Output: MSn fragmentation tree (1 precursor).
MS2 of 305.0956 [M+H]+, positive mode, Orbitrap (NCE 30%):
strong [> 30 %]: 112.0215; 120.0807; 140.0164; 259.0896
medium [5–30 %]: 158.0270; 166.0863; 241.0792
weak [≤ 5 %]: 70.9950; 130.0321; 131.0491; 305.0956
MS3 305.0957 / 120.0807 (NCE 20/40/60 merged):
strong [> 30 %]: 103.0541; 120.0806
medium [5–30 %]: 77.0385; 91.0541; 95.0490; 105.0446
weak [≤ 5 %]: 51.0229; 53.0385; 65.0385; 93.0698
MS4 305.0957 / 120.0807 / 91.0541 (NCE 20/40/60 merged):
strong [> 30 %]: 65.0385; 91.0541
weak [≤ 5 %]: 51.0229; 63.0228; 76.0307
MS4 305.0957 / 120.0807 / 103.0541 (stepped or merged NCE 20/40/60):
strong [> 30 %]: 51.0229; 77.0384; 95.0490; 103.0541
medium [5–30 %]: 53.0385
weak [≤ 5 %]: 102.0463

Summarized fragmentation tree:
C15H17N2O3S+, minus C7H7NO3S gives C8H10N+, minus CH3N gives C7H7+
C15H17N2O3S+, minus C7H7NO3S gives C8H10N+, minus H3N gives C8H7+
Formula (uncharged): C15H16N2O3S
Which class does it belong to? Amino acids, peptides, and analogues
What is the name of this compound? EiM08-15093
Top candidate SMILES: Cc1nc(CC(=O)NC(Cc2ccccc2)C(=O)O)cs1
